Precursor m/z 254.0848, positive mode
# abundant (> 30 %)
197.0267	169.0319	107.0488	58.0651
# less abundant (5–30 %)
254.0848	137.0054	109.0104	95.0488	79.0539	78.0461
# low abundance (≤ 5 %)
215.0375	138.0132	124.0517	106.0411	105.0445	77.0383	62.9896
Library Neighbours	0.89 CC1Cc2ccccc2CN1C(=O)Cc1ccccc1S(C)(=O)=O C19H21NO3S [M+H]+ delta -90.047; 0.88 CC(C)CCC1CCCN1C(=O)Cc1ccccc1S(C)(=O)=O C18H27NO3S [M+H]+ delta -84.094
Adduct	[M+H]+
Neutral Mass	253.0773
Formula	C12H15NO3S
Fragments	197.0267 C9H9O3S+; 169.0319 C8H9O2S+; 79.0539 C6H7+; 78.0461 C6H6+; 58.0651 C3H8N+
Smiles	CS(=O)(=O)c1ccccc1CC(=O)NC1CC1
Instrument	Orbitrap ID-X
Collision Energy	merged NCE 15/20/60
